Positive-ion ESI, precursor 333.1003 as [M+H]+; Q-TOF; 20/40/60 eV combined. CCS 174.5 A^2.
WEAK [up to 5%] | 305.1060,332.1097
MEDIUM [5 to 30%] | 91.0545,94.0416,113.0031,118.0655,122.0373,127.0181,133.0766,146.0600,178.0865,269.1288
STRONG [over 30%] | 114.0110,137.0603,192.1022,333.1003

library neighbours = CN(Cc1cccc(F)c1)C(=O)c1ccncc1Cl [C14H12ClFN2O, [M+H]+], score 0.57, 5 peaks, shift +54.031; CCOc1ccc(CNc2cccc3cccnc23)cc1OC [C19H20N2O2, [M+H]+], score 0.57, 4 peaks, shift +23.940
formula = C17H17ClN2O3
groups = amide, phenol, methoxy, benzene ring, pyridine, aryl chloride
smiles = COc1cc(CN(C(=O)c2ccncc2Cl)C2CC2)ccc1O
